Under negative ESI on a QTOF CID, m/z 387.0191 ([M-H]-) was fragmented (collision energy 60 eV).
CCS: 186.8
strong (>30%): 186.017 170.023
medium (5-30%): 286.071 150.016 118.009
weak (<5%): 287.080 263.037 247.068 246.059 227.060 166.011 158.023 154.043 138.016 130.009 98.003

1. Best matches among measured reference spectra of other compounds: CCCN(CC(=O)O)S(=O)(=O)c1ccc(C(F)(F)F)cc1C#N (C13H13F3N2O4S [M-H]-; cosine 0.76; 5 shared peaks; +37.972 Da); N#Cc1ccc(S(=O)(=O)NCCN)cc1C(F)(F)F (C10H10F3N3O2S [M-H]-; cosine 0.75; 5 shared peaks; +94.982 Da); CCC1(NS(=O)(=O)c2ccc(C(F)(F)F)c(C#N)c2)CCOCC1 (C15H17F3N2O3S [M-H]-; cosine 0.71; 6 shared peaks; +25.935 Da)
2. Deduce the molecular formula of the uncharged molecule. C16H12ClF3N2O2S
3. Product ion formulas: 170.023 C8H3F3N-, 150.016 C8H2F2N-, 130.009 C8HFN-
4. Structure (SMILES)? Cc1cc(C)c(NS(=O)(=O)c2ccc(C#N)c(C(F)(F)F)c2)c(Cl)c1
